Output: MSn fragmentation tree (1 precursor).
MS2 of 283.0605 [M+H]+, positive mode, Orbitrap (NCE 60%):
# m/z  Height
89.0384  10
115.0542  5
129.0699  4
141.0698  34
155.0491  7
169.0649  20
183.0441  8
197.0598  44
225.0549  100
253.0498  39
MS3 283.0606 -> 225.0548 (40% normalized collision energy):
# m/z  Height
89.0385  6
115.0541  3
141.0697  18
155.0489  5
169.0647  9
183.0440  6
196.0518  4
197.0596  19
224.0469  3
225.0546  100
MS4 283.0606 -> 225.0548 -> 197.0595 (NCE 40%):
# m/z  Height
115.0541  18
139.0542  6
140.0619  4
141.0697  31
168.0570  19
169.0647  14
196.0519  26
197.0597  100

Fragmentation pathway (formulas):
C16H11O5+ -(C2H2O2)-> C14H9O3+ -(CO)-> C13H9O2+
{"formula": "C16H10O5", "smiles": "O=c1c(-c2ccc3c(c2)OCO3)coc2cc(O)ccc12", "name": "Pseudobaptigenin"}
